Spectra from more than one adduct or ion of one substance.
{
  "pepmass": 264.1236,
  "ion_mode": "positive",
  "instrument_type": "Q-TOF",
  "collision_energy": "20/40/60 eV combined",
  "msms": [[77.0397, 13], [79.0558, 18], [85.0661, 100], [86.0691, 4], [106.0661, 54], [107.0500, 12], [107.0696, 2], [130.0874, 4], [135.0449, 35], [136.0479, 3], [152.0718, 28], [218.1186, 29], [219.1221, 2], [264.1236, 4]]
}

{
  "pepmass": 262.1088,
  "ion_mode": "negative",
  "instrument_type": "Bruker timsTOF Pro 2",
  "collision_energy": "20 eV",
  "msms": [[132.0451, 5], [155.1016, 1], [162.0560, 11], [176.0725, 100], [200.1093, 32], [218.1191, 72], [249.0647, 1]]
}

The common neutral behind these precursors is 263.1163 from 264.1236 as [M+H]+; 263.1161 from 262.1088 as [M-H]-.
What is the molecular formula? C14H17NO4. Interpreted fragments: from the [M-H]- precursor, 218.1191 C13H16NO2-; 200.1093 C13H14NO-; 176.0725 C10H10NO2-; 162.0560 C9H8NO2-; 132.0451 C8H6NO-. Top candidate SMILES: CC1CCC(C(=O)NC(C(=O)O)c2ccccc2)O1.
